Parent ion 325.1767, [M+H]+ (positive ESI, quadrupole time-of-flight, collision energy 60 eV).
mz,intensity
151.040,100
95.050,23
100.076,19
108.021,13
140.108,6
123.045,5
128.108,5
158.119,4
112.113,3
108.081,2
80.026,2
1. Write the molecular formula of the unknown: C16H24N2O5
2. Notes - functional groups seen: amide; phenol; alcohol; methoxy; tertiary amine; benzene ring; morpholine
3. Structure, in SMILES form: COc1ccc(C(=O)NCC(C)(O)CN2CCOCC2)c(O)c1
